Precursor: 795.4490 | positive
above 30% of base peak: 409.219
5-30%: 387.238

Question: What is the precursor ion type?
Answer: [2M+Na]+
Question: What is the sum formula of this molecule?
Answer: C19H29F3N4O
Question: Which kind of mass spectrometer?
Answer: Bruker timsTOF Pro 2
Question: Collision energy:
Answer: 40 eV
Question: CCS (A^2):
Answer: 273.0
